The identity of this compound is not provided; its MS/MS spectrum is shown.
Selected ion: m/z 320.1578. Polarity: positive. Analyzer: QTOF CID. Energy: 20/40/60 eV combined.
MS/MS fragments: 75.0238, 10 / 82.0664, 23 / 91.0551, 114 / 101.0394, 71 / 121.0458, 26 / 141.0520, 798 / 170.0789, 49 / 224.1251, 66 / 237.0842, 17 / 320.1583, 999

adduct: [M+H]+
formula: C17H19F2N3O
name: 2-[(1-{[3-(difluoromethyl)phenyl]methyl}piperidin-4-yl)oxy]pyrazine
smiles: FC(F)c1cccc(CN2CCC(Oc3cnccn3)CC2)c1
